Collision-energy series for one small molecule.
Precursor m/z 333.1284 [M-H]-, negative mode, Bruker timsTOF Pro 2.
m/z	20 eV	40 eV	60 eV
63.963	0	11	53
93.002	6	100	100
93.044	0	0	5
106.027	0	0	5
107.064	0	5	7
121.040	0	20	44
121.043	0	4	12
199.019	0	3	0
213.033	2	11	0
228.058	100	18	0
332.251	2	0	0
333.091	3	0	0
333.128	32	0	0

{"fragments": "213.033 C8H9N2O3S-; 93.002 C2H5O2S-; 63.963 O2S-", "formula": "C17H22N2O3S", "smiles": "CCS(=O)(=O)Nc1ccc(NC(C)c2ccccc2)cc1OC", "name": "N-{2-methoxy-4-[(1-phenylethyl)amino]phenyl}ethane-1-sulfonamide"}
